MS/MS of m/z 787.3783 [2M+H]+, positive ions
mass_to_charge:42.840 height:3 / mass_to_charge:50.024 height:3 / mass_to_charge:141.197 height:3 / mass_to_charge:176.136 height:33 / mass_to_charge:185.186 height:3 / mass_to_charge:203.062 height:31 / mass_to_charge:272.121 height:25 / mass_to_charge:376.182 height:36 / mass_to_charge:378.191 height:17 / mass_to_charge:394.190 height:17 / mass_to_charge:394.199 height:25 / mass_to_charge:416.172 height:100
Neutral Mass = 393.1853
Formula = C23H24FN3O2
Smiles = Cc1cc(C(=O)N2CCC(c3ccccc3)C(CO)C2)nn1-c1ccc(F)cc1
Instrument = Bruker timsTOF Pro 2
Collision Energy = 60 eV
Ccs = 266.3
